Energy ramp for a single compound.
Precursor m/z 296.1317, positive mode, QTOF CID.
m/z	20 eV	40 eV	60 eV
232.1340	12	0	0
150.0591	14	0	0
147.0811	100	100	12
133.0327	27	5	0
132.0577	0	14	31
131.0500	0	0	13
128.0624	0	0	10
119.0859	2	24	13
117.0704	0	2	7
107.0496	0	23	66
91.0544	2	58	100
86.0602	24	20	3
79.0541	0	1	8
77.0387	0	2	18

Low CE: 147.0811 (C10H11O+) most intense. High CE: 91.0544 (C7H7+) most intense.
1. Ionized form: [M+H]+
2. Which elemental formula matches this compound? C15H21NO3S
3. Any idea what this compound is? 3-methanesulfinyl-2-methyl-N-(2,3,4,5-tetrahydro-1-benzoxepin-5-yl)propanamide
4. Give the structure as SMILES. CC(CS(C)=O)C(=O)NC1CCCOc2ccccc21
